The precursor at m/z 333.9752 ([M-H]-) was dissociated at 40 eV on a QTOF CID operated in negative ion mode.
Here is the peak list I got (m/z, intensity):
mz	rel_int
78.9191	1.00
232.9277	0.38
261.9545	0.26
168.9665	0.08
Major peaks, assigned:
261.9545 C8H9BrNO2S-, 232.9277 C7H6BrO2S-, 168.9665 C7H6Br-, 78.9191 Br-
What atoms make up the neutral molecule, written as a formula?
C11H14BrNO4S
Annotation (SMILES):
c1(S(=O)(=O)N(C)C(C)C(=O)O)cc(C)cc(Br)c1
